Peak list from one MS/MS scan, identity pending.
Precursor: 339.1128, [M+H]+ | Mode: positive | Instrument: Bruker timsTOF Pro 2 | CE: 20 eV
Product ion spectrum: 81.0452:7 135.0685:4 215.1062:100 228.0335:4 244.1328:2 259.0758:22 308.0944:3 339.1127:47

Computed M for [M+H]+: 339.1128 - 1.0073 = 338.1055
Formula: C14H18N4O4S, +1.9 ppm, RDBE 8 (one of 83 candidates at 10 ppm).
MS2 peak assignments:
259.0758 C10H15N2O4S+, loss of C4H4N2
228.0335 C9H10NO4S+, loss of C5H9N3
81.0452 C4H5N2+, loss of C10H14N2O4S
The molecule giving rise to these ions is CON(C)S(=O)(=O)c1ccc(C(=O)N(C)Cc2ncc[nH]2)cc1 (C14H18N4O4S).
